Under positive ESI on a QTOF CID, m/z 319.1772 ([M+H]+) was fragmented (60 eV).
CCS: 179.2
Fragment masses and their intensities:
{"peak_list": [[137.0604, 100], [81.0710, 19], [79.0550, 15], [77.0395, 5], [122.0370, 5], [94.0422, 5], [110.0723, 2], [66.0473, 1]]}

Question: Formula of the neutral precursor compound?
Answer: C16H22N4O3
Question: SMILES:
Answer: n1cn(C)c(C2CC(OC)CN2C(=O)c2cc(C)c(CC)o2)n1
Question: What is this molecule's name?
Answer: 3-[(2S,4R)-1-(5-ethyl-4-methylfuran-2-carbonyl)-4-methoxypyrrolidin-2-yl]-4-methyl-4H-1,2,4-triazole
